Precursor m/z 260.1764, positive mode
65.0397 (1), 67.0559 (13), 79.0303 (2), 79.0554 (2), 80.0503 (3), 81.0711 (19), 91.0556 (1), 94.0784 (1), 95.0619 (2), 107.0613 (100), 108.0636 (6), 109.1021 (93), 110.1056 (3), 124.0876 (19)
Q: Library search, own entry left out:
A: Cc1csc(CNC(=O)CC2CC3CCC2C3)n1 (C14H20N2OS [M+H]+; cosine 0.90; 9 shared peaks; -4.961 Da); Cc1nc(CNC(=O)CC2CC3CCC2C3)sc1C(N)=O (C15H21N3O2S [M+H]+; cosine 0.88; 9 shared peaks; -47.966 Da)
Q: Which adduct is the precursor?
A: [M+H]+
Q: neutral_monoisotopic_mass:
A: 259.1685
Q: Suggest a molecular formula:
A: C15H21N3O
Q: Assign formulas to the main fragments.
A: 124.0876 C6H10N3+; 109.1021 C8H13+; 107.0613 C6H7N2+; 81.0711 C6H9+; 67.0559 C5H7+
Q: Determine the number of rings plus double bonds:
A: 7
Q: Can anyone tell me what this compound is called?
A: N-[(1S)-1-(pyrazin-2-yl)ethyl]spiro[2.5]octane-6-carboxamide
Q: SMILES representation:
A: CC(NC(=O)C1CCC2(CC1)CC2)c1cnccn1
Q: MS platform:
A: Bruker timsTOF Pro 2
Q: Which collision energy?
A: 40 eV
Q: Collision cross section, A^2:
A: 162.8
